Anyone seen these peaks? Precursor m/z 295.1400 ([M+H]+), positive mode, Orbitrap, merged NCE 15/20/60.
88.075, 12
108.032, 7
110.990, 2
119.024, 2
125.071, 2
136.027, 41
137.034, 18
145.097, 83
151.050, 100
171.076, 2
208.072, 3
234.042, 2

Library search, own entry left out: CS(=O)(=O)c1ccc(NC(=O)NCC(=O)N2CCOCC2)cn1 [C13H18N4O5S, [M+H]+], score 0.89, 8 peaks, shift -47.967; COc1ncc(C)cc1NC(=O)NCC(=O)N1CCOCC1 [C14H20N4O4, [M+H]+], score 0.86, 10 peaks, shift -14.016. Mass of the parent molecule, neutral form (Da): 294.1328. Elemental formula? C13H18N4O4. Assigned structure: COc1ccc(NC(=O)NCC(=O)N2CCOCC2)cn1.
